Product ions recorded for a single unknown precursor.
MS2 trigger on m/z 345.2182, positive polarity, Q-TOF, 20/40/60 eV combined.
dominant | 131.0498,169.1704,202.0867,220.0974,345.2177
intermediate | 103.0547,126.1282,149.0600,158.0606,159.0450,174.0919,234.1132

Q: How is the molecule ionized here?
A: [M+H]+
Q: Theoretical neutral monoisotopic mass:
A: 344.2100
Q: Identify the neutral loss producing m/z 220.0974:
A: C8H15N
Q: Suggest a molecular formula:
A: C20H28N2O3
Q: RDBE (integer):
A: 8
Q: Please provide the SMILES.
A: C1CCC2(CC1)CN(C)CCN2C(=O)CCc1ccccc1C(=O)O
Q: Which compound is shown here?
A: 2-(3-{4-methyl-1,4-diazaspiro[5.5]undecan-1-yl}-3-oxopropyl)benzoic acid
